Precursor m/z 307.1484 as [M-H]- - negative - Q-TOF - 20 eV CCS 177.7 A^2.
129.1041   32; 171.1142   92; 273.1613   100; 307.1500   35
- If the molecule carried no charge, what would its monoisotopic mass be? 308.1558
- Candidate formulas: C16H24N2O2S (-0.6 ppm), C14H18F2N6 (-1.4 ppm), C9H21FN8OS (+4.4 ppm), C15H29ClO2S (-6.5 ppm); 26 CHNOPSFCl formulas within 10 ppm
- Formula: C16H24N2O2S
- Structure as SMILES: Cc1ccc(CSCC(=O)NCC(=O)NC(C)(C)C)cc1
- Compound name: N-tert-butyl-2-(2-{[(4-methylphenyl)methyl]sulfanyl}acetamido)acetamide
